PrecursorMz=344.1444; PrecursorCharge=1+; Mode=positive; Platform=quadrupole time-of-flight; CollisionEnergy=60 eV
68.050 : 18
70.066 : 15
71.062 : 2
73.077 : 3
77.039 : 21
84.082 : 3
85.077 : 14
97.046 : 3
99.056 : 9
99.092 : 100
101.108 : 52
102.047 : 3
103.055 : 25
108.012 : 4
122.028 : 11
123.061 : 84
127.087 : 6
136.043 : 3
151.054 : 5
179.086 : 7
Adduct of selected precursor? [M+H]+. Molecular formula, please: C15H22FN3O3S. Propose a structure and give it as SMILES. N(Cc1ccc(C)c(F)c1)C(=O)N1CCCN(S(C)(=O)=O)CC1.
